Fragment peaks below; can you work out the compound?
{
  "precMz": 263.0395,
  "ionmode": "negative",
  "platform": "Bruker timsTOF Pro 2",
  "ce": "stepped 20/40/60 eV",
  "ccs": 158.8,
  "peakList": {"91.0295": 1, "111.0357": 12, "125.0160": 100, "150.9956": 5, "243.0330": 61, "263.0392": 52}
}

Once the [M-H]- adduct is accounted for, M = 263.0395 + 1.0073 = 264.0468 Da.
formula_candidates=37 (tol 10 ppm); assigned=C13H10ClFN2O; error=+0.8 ppm; rdbe=9
Taking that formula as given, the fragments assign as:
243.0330 C13H8ClN2O-, loss of hydrogen fluoride (FH)
150.9956 C8H4ClO-, loss of C5H5FN2
111.0357 C5H4FN2-, loss of C8H5ClO
The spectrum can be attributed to 2-(3-chlorophenyl)-N-(3-fluoropyridin-4-yl)acetamide, C13H10ClFN2O, O=C(Cc1cccc(Cl)c1)Nc1ccncc1F.
